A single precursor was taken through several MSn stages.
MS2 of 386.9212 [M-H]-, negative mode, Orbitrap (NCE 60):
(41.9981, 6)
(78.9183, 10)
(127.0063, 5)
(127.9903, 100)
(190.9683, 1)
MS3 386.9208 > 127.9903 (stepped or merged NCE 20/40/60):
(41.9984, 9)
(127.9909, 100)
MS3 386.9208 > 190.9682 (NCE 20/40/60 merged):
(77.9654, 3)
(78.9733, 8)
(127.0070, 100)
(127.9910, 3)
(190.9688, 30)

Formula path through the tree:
C13H9BrClN2O3S- -(C8H5BrO)-> C5H4ClN2O2S-
Formula	C13H10BrClN2O3S
Smiles	O=C(Cc1ccc(Br)cc1)NS(=O)(=O)c1ccc(Cl)cn1
